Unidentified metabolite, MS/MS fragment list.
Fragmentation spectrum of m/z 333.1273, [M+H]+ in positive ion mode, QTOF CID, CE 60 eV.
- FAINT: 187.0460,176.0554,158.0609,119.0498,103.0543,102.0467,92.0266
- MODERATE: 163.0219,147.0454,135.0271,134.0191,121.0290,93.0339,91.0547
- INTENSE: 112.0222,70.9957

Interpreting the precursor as [M+H]+ gives M = 333.1273 - 1.0073, i.e. 332.1200 Da.
Taking C17H20N2O3S from the 73 candidates at 10 ppm (+1.7 ppm error, RDBE 9).
Observed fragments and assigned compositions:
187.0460 C11H9NS+, loss of C6H12NO3
147.0454 C9H7O2+, loss of C8H14N2OS
121.0290 C7H5O2+, loss of C10H16N2OS
119.0498 C8H7O+, loss of C9H14N2O2S
112.0222 C5H6NS+, loss of C12H15NO3
93.0339 C6H5O+, loss of C11H16N2O2S
91.0547 C7H7+, loss of C10H14N2O3S
Interpreted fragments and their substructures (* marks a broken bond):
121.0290 *Oc1cccc(C(*)=O)c1
112.0222 *Cc1csc(C)n1
93.0339 *Oc1cccc(*)c1
Best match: Cc1nc(COc2cccc(C(=O)NCC3CCOC3)c2)cs1 [C17H20N2O3S]
